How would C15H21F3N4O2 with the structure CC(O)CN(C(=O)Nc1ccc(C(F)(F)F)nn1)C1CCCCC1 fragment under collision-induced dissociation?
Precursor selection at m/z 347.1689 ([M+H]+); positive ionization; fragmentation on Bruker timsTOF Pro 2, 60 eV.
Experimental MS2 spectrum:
81.070[0.02](C6H9+) 83.086[0.28](C6H11+) 84.045[0.15](C4H6NO+) 89.020[0.23] 96.025[0.03] 102.056[0.28](C4H8NO2+)
114.016[0.16] 116.031[0.97] 142.011[0.22] 144.038[0.73] 164.044[1.00](C5H5F3N3+) 170.017[0.05](C6H2F2N3O+)
190.023[0.36](C6H3F3N3O+)
CCS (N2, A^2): 180.9
